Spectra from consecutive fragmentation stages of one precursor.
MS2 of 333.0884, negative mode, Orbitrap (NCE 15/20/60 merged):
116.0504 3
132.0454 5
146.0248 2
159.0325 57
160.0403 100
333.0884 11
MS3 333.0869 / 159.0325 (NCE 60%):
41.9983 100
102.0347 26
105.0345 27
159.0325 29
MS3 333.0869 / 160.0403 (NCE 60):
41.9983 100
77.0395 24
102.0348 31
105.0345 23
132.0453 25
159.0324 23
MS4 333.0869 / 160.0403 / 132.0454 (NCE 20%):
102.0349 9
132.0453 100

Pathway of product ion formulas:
C19H13N2O4-, minus C10H8NO2 gives C9H5NO2-
C19H13N2O4-, minus C10H7NO2 gives C9H6NO2-, minus CO gives C8H6NO-
ADDUCT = [M-H]-
FORMULA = C19H14N2O4
SMILES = O=C(O)C(Cc1c[nH]c2ccccc12)N1C(=O)c2ccccc2C1=O
NAME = phathalic-anhydride L-tryptophan
